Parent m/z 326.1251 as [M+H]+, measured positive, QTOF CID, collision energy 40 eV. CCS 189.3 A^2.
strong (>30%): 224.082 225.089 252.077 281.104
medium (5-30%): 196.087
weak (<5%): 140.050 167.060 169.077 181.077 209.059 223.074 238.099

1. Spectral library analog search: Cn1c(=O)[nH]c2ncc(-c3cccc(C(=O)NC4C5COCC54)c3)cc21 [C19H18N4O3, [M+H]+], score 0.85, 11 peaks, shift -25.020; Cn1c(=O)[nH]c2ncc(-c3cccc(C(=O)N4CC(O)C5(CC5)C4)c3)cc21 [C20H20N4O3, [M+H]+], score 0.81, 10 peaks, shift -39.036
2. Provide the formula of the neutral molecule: C16H15N5O3
3. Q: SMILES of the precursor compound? C(N)(=O)CNC(=O)c1cccc(-c2cnc3[nH]c(=O)n(C)c3c2)c1
